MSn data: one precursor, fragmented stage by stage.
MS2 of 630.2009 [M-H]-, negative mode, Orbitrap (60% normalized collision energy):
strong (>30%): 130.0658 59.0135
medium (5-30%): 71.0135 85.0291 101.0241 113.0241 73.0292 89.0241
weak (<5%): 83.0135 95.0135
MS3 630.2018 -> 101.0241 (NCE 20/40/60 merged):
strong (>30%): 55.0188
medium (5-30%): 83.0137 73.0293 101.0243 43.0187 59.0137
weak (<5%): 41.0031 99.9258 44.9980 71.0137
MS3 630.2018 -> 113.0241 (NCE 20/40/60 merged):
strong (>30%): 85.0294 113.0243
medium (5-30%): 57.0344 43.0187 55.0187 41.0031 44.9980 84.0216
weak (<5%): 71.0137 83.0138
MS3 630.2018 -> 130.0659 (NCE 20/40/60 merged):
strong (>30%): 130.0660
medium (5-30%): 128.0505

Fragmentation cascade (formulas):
C27H36NO16- -(C23H31NO13)-> C4H5O3-
C27H36NO16- -(C22H31NO13)-> C5H5O3-
C27H36NO16- -(C18H28O16)-> C9H8N-
So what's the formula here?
C27H37NO16
Class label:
Indoles and derivatives / Indolyl carboxylic acids and derivatives
Putative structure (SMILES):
O=C(O)Cc1cn(C2OCC(OC3OC(CO)C(O)C(O)C3O)C(O)C2OC2OC(CO)C(O)C(O)C2O)c2ccccc12
